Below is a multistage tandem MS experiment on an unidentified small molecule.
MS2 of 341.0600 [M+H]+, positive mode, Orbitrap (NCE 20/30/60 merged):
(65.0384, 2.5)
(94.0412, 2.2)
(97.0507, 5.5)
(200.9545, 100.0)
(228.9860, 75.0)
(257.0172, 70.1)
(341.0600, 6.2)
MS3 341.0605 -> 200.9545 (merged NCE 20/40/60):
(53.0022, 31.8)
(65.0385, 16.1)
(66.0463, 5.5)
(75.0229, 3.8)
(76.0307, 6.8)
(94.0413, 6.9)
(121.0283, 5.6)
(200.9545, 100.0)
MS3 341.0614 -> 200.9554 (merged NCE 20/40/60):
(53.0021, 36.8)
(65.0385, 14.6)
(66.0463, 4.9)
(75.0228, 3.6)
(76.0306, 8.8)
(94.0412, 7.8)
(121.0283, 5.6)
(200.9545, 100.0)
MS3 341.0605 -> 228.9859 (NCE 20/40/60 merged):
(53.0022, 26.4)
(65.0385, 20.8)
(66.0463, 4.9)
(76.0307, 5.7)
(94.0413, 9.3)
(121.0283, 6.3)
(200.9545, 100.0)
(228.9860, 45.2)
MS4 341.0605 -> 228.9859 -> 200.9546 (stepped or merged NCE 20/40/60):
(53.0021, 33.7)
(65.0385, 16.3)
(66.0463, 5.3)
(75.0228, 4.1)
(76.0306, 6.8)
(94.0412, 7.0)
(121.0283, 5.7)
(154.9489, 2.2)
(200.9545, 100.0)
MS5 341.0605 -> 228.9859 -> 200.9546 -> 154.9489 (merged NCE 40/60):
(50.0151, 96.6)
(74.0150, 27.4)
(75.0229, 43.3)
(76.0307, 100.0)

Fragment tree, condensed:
C13H18BrN4O2+ -(C4H8N4)-> C9H10BrO2+ -(C2H4)-> C7H6BrO2+ -(CH2O2)-> C6H4Br+
Formula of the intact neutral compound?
C13H17BrN4O2
SMILES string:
CCOc1cc(CNc2ncn[nH]2)cc(Br)c1OCC
